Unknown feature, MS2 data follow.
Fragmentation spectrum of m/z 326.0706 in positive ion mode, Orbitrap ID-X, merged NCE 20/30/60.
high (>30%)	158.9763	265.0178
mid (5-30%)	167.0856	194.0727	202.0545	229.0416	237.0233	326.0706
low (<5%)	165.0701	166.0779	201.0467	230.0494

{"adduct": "[M+H]+", "neutral_mass": "325.0636", "precursor_ion": "C16H18Cl2NO2+", "fragments": "265.0178 C14H11Cl2O+; 237.0233 C13H11Cl2+; 229.0416 C14H10ClO+; 202.0545 C13H11Cl+; 158.9763 C7H5Cl2+", "formula": "C16H17Cl2NO2", "rdbe": "8", "groups": "alcohol; secondary amine; benzene ring; aryl chloride", "smiles": "OCCNCc1cccc(OCc2ccc(Cl)cc2Cl)c1"}
